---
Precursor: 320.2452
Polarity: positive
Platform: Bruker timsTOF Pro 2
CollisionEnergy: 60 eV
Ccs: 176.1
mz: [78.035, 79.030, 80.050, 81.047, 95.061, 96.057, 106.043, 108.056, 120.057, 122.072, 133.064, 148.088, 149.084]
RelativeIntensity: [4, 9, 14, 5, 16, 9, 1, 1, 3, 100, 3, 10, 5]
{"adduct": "[M+H]+", "neutral_mass": "319.2372", "precursor_ion": "C17H30N5O+", "formula": "C17H29N5O", "rdbe": "6", "smiles": "CC(C)C(CNC(=O)N1CCN(c2ncccn2)CC1)C(C)C"}
